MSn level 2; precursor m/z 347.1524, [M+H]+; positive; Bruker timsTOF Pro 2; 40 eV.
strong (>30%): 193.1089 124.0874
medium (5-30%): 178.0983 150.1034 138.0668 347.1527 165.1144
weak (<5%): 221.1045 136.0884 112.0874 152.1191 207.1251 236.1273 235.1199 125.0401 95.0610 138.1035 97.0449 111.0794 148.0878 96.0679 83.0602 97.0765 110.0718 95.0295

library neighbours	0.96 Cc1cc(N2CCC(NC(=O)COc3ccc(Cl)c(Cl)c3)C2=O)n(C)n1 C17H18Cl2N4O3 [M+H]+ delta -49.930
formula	C17H19FN4O3
precursor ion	C17H20FN4O3+
groups	amide; lactam; benzene ring; pyrazole; aryl fluoride
smiles	Cc1cc(N2CCC(NC(=O)COc3ccc(F)cc3)C2=O)n(C)n1
